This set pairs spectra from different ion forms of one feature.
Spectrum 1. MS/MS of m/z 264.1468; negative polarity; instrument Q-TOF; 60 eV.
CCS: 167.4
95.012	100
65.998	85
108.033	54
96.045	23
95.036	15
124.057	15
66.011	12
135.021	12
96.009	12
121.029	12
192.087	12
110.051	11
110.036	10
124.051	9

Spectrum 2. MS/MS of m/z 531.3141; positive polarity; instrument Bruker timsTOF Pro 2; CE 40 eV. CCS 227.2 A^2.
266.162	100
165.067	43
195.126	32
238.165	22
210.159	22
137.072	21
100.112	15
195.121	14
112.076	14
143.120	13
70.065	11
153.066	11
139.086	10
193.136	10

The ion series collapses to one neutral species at 265.1541 from 264.1468 as [M-H]-; 265.1534 from 531.3141 as [2M+H]+.
Formula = C12H19N5O2
Fragments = from the [2M+H]+ precursor, 266.162 C12H20N5O2+; 238.165 C11H20N5O+; 195.126 C9H15N4O+; 137.072 C7H9N2O+; 100.112 C6H14N+
Smiles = CC(C)CN1CCN(C(=O)c2c[nH]nn2)C(C)C1=O
Name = 3-methyl-1-(2-methylpropyl)-4-(1H-1,2,3-triazole-4-carbonyl)piperazin-2-one
